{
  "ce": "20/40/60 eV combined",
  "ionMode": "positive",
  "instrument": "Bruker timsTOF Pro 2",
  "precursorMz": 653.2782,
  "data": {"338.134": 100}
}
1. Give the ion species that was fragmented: [2M+Na]+
2. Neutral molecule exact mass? 315.1446
3. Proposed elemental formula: C16H20F3NO2
4. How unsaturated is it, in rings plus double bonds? 6
